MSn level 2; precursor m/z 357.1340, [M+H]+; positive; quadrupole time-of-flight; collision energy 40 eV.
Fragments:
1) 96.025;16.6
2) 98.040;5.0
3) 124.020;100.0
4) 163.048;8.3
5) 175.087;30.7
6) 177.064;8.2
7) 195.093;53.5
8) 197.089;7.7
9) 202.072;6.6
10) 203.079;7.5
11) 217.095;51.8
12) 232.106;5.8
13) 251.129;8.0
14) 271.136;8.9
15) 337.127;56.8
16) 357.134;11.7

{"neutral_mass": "356.1260", "precursor_ion": "C16H17F4N4O+", "fragments": "337.127 C16H16F3N4O+, 217.095 C10H12F3N2+, 195.093 C10H12FN2O+, 177.064 C7H8F3N2+, 175.087 C10H11N2O+, 163.048 C6H6F3N2+, 124.020 C6H3FNO+, 96.025 C5H3FN+", "neutral_losses": "FH (hydrogen fluoride) to 337.127", "formula": "C16H16F4N4O", "rdbe": "9", "groups": "amide, pyridine, piperidine, imidazole, trifluoromethyl, aryl fluoride", "smiles": "Cn1cc(C(F)(F)F)nc1C1CCCN(C(=O)c2ccncc2F)C1"}
